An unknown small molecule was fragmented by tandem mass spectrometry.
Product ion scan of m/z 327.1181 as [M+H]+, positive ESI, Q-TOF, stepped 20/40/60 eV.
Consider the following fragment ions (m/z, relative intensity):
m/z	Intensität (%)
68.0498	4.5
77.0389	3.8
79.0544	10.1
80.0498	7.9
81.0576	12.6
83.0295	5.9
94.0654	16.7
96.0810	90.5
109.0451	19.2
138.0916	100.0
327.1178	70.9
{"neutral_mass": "326.1100", "precursor_ion": "C15H20FN2O3S+", "fragments": "138.0916 C8H12NO+, 109.0451 C7H6F+, 96.0810 C6H10N+, 94.0654 C6H8N+, 81.0576 C5H7N+, 80.0498 C5H6N+, 77.0389 C6H5+", "formula": "C15H19FN2O3S", "rdbe": "7", "groups": "sulfonamide, benzene ring, aryl fluoride", "name": "N-[(5-tert-butyl-1,3-oxazol-2-yl)methyl]-4-fluoro-3-methylbenzene-1-sulfonamide", "smiles": "O=S(=O)(NCc1ncc(C(C)(C)C)o1)c1ccc(F)c(C)c1"}
